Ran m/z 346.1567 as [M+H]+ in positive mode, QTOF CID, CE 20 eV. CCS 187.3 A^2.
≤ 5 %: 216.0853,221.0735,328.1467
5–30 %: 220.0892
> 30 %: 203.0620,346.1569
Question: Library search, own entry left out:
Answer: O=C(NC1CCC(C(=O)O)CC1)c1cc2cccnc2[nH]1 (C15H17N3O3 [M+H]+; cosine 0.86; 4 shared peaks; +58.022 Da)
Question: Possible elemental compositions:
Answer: C18H20FN3O3 (+1.6 ppm), C15H24ClF4NO (+3.4 ppm), C12H25ClFN3O5 (+8.0 ppm); 59 CHNOPSFCl formulas within 10 ppm
Question: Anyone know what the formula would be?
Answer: C18H20FN3O3
Question: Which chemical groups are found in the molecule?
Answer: carboxylic acid, amide, benzene ring, pyrazole, aryl fluoride
Question: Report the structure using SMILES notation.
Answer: Cc1cn(-c2ccc(F)cc2)nc1C(=O)NC1CCC(C(=O)O)CC1
